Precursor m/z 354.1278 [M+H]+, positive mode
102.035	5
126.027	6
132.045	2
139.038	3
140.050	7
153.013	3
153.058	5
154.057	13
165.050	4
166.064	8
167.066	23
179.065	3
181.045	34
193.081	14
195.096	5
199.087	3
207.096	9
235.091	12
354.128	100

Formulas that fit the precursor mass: C19H19N3O2S (+2.1 ppm), C11H23F3NO6P (-2.8 ppm), C12H21F5NO3P (+7.4 ppm); 80 CHNOPSFCl formulas within 10 ppm
Suggest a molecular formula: C19H19N3O2S
Annotated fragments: 235.091 C12H15N2OS+; 193.081 C10H13N2S+; 181.045 C8H9N2OS+; 167.066 C8H11N2S+; 154.057 C7H10N2S+
Which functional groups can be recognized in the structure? amide; nitrile; benzene ring; thiazole
Output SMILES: C=CCN(C(=O)COc1ccc(C#N)cc1)c1nc2c(s1)CCCC2
MS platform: Bruker timsTOF Pro 2
CE: 20/40/60 eV combined
CCS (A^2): 189.9
